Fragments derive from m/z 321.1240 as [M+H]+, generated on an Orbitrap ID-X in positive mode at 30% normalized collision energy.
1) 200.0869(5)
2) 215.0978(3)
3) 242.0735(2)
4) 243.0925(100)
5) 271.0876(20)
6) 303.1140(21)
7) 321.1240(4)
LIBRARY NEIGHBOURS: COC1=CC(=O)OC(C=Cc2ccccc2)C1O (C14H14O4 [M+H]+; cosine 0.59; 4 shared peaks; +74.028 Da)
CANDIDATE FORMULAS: C16H17FN2O4 (-1.6 ppm), C8H19ClF2N6O3 (-2.5 ppm), C17H18F2N2S (+2.6 ppm), C16H20ClF3O (+3.9 ppm); 28 CHNOPSFCl formulas within 5 ppm
FORMULA: C16H17FN2O4
PRECURSOR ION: C16H18FN2O4+
NEUTRAL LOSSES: H2O (water) to 303.1140
RDBE: 9
SMILES: COC(=O)C1C(c2cccc(F)c2)c2c([nH][nH]c2=O)CC1(C)O
NAME: methyl 4-(3-fluorophenyl)-3,6-dihydroxy-6-methyl-4,5,6,7-tetrahydro-1H-indazole-5-carboxylate
